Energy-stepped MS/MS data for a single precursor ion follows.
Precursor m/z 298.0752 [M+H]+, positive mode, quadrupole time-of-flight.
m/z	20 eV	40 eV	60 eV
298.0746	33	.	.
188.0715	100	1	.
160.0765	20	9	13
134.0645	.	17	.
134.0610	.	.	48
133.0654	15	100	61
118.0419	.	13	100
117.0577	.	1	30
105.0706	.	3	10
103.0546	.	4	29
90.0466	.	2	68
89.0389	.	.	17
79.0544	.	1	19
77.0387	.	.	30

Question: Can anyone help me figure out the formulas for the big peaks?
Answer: 188.0715 C11H10NO2+; 160.0765 C10H10NO+; 134.0610 C8H8NO+; 117.0577 C8H7N+; 90.0466 C7H6+; 89.0389 C7H5+; 79.0544 C6H7+; 77.0387 C6H5+
Question: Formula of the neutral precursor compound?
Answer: C13H15NO5S
Question: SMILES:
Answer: COc1ccc(-c2nc(CS(=O)(=O)CCO)co2)cc1
